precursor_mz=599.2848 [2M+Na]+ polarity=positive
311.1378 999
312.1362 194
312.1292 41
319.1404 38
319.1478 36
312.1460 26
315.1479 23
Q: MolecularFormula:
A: C16H20N2O3
Q: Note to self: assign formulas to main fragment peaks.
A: 311.1378 C16H20N2NaO3+
Q: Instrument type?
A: Bruker timsTOF Pro 2
Q: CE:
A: 20 eV
Q: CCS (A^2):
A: 248.9
